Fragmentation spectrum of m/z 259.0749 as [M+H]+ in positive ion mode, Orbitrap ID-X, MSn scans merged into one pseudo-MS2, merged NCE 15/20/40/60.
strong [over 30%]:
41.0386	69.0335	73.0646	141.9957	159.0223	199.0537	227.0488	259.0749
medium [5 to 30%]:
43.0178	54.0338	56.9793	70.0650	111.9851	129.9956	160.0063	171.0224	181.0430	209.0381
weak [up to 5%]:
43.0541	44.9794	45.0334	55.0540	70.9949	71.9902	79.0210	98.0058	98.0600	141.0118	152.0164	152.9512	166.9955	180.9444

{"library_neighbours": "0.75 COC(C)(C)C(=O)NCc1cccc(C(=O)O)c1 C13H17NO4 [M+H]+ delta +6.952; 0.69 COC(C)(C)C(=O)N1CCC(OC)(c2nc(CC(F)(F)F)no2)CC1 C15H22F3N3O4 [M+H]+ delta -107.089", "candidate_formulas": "C8H8F2N6O2 (-0.2 ppm), C10H14N2O4S (+0.8 ppm), C7H12F2N2O6 (+5.0 ppm); 16 CHNOPSFCl formulas within 5 ppm", "formula": "C10H14N2O4S", "fragments": "227.0488 C9H11N2O3S+; 199.0537 C8H11N2O2S+; 159.0223 C5H7N2O2S+; 141.9957 C5H4NO2S+; 73.0646 C4H9O+; 70.0650 C4H8N+; 69.0335 C4H5O+; 41.0386 C3H5+", "neutral_losses": "CH4O (methanol) to 227.0488", "smiles": "COC(C)(C)C(=O)NCc1nc(C(=O)O)cs1"}
